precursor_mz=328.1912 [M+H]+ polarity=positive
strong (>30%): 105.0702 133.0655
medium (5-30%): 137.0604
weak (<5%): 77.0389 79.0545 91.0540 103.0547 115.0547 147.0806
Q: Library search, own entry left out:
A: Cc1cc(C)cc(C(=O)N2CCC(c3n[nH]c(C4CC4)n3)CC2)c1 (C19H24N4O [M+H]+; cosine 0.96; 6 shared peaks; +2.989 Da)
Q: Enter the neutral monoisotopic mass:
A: 327.1834
Q: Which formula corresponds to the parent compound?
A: C20H25NO3
Q: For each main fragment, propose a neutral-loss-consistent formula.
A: 137.0604 C8H9O2+, 133.0655 C9H9O+, 105.0702 C8H9+, 79.0545 C6H7+
Q: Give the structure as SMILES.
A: COc1ccc(CCC(C)NC2CCOc3ccccc32)cc1O
Q: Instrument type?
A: Bruker timsTOF Pro 2
Q: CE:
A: 40 eV
Q: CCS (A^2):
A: 170.5
